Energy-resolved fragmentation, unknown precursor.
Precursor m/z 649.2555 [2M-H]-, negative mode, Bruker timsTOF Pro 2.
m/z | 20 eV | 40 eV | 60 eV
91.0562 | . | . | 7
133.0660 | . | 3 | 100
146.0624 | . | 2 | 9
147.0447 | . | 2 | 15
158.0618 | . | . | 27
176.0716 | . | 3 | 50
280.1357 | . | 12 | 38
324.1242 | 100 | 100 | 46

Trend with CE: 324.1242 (C19H18NO4-) dominant early, 133.0660 (C9H9O-) dominant late.
FRAGMENTS	324.1242 C19H18NO4-, 280.1357 C18H18NO2-, 176.0716 C10H10NO2-, 158.0618 C10H8NO-, 147.0447 C9H7O2-, 133.0660 C9H9O-
FORMULA	C19H19NO4
SMILES	O=C(O)c1cccc(CCNC(=O)C2COc3ccccc3C2)c1
